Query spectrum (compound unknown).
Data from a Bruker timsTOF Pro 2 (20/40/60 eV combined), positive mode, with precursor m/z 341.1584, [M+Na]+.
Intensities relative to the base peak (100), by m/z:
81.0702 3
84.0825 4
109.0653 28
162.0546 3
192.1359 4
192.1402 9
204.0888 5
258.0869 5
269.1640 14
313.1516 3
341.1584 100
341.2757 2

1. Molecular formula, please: C16H22N4O3
2. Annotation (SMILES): CCc1ccc(CN2CCC(n3cc(C(=O)OC)nn3)CC2)o1
